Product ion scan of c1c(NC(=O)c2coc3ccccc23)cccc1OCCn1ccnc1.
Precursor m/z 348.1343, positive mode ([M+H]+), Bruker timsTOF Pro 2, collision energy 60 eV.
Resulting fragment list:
Major (>30%): 145.029 [C9H5O2+]
Moderate (5-30%): 89.039 [C7H5+]; 95.061 [C5H7N2+]; 117.034 [C8H5O+]
Minor (<5%): 68.038 [C3H4N2+]; 91.055 [C7H7+]; 219.068 [C15H9NO+]
